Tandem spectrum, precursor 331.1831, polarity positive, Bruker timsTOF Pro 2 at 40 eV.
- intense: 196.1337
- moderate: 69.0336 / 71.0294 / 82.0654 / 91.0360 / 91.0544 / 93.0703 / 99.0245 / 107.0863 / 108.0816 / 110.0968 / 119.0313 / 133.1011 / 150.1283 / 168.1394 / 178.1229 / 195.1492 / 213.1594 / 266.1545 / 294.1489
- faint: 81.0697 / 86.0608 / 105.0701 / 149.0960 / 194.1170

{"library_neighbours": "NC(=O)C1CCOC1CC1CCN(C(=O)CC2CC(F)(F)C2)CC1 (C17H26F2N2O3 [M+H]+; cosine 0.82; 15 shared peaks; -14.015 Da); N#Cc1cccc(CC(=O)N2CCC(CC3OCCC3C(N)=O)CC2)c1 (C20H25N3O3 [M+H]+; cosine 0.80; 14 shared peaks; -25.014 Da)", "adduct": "[M+H]+", "formula": "C16H24F2N2O3", "precursor_ion": "C16H25F2N2O3+", "fragments": "213.1594 C11H21N2O2+; 196.1337 C11H18NO2+; 99.0245 C5H4FO+", "groups": "amide, piperidine", "smiles": "NC(=O)C1CCOC1CC1CCN(C(=O)C2CC(F)(F)C2)CC1"}
